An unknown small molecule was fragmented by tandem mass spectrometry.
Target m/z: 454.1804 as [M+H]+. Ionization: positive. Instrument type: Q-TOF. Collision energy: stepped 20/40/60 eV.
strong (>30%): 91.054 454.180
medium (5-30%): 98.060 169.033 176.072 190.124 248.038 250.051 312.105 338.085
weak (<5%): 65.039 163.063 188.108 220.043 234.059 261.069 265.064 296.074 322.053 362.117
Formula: C24H27N3O4S
Smiles: COc1ccc(-c2nc(C(=O)NCC3CN(Cc4ccccc4)CCO3)cs2)cc1OC
Name: N-[(4-benzylmorpholin-2-yl)methyl]-2-(3,4-dimethoxyphenyl)-1,3-thiazole-4-carboxamide
